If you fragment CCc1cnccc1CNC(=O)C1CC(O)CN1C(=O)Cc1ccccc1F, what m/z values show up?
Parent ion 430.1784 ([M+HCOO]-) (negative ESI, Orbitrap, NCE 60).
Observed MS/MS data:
41.9981 : 19 CNO- | 44.9977 : 48 | 66.0344 : 8 C4H4N- | 70.0293 : 9 C3H4NO- | 72.0450 : 47 C3H6NO- | 82.0293 : 15 C4H4NO- | 111.0559 : 24 C5H7N2O- | 118.0657 : 11 C8H8N-
127.0507 : 13 C5H7N2O2- | 129.0664 : 100 C5H9N2O2- | 133.0765 : 8 C8H9N2- | 191.1183 : 21 C11H15N2O- | 204.1136 : 11 C11H14N3O- | 230.1291 : 13 C13H16N3O- | 246.1242 : 17 C13H16N3O2- | 248.1397 : 58 C13H18N3O2-
